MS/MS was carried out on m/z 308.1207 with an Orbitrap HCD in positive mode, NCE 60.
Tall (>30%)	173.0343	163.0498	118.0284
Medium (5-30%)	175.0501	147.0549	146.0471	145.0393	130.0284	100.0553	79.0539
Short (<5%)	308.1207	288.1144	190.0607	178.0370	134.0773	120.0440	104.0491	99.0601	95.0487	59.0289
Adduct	[M+H]+
Neutral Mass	307.1132
Precursor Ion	C15H16F2N3O2+
Fragments	175.0501 C9H7N2O2+; 173.0343 C9H5N2O2+; 147.0549 C8H7N2O+
Formula	C15H15F2N3O2
Rdbe	9
Groups	amide, benzene ring, piperidine, pyrimidine
Smiles	O=C(c1ccc2c(=O)[nH]cnc2c1)N1CCC(C(F)F)CC1
